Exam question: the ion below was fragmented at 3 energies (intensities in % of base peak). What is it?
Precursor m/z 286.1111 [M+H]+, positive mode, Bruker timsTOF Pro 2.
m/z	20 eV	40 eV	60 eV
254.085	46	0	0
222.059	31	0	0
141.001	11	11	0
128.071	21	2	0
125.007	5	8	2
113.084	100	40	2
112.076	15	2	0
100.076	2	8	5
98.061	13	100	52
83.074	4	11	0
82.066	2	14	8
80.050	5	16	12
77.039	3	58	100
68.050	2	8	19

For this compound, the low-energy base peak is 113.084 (C6H11NO+) and the high-energy base peak is 77.039 (C6H5+).
{"fragments": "254.085 C12H16NO3S+, 222.059 C11H12NO2S+, 141.001 C6H5O2S+, 128.071 C6H10NO2+, 113.084 C6H11NO+, 112.076 C6H10NO+, 98.061 C5H8NO+, 83.074 C5H9N+", "formula": "C13H19NO4S", "smiles": "O=S(=O)(c1ccccc1)N1CC(OC)CC1COC"}
